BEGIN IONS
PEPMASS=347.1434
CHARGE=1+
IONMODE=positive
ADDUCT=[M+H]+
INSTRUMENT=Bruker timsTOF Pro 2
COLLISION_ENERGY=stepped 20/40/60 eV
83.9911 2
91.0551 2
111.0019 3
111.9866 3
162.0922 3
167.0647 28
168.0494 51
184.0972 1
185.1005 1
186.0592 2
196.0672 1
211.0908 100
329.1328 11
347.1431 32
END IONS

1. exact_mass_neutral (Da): 346.1351
2. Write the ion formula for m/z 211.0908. C10H15N2OS+
3. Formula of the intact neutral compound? C18H22N2O3S
4. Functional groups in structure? amide; alcohol; benzene ring; thiazole
5. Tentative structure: CC(C)(C)c1nc(C(=O)N2CCOc3ccccc3C2CO)cs1
